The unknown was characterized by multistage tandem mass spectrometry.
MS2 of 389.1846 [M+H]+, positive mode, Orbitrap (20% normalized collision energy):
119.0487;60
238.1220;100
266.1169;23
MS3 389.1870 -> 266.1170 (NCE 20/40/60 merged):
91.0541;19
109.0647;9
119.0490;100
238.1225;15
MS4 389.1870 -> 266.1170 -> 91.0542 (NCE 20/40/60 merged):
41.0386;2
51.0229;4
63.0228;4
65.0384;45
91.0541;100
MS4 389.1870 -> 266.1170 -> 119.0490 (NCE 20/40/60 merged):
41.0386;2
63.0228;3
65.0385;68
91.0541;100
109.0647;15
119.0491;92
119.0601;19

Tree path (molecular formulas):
C24H25N2O3+ -(C7H9NO)-> C17H16NO2+ -(C10H9NO2)-> C7H7+
C24H25N2O3+ -(C7H9NO)-> C17H16NO2+ -(C9H9NO)-> C8H7O+
Best-fit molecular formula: C24H24N2O3
2D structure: COc1ccc(NC(=O)C(Cc2ccccc2)NC(=O)c2ccc(C)cc2)cc1
